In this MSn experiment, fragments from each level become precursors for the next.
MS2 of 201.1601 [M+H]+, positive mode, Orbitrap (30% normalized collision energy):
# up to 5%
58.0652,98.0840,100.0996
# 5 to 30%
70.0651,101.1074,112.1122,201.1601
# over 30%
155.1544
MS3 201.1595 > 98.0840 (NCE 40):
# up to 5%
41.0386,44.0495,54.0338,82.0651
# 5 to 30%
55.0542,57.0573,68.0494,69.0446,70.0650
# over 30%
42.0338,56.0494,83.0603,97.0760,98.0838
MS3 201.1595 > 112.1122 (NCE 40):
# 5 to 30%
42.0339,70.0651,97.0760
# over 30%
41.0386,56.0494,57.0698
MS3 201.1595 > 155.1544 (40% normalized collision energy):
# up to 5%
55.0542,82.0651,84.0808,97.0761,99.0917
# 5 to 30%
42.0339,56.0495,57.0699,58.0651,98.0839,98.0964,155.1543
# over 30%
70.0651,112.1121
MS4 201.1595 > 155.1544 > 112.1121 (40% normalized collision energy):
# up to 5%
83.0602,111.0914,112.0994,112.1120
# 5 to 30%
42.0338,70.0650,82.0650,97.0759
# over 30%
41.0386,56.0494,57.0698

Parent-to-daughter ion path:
C10H21N2O2+ -(C5H11O2)-> C5H10N2+
C10H21N2O2+ -(C3H7NO2)-> C7H14N+
C10H21N2O2+ -(CH2O2)-> C9H19N2+ -(C2H5N)-> C7H14N+
{"formula": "C10H20N2O2", "smiles": "CC(C)C(C(=O)O)N1CCN(C)CC1"}
